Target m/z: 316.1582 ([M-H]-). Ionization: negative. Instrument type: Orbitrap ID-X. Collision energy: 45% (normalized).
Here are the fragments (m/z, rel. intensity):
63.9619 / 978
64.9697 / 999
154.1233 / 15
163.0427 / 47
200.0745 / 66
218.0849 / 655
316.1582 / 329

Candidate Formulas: C18H24ClN3 (-1.3 ppm), C15H27NO4S (-1.9 ppm), C16H28FNS2 (+2.4 ppm), C15H25ClFN3O (-4.9 ppm); 11 CHNOPSFCl formulas within 5 ppm
Formula: C15H27NO4S
Fragments: 218.0849 C9H16NO3S-; 200.0745 C9H14NO2S-; 163.0427 C6H11O3S-; 64.9697 HO2S-; 63.9619 O2S-
Groups: sulfonamide
Smiles: O=S(=O)(CCC1CCOC1)NC1CCCC12CCOCC2
